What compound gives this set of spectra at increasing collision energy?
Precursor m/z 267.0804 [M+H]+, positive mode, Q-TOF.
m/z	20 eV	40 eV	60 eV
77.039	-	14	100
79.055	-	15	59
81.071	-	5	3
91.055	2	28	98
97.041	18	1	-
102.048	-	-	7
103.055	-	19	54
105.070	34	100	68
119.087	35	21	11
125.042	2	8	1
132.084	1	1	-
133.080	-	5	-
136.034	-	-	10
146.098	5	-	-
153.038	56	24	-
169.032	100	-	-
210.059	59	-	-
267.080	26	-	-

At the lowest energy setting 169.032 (C8H9O2S+) is the base peak; at the highest, 77.039 (C6H5+) is.
Base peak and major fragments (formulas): 169.032 C8H9O2S+; 153.038 C8H9OS+; 105.070 C8H9+; 103.055 C8H7+; 97.041 C4H5N2O+; 91.055 C7H7+; 77.039 C6H5+. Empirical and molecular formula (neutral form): C12H14N2O3S. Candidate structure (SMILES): Cc1ccc(S(=O)(=O)Cc2nonc2C)cc1C.
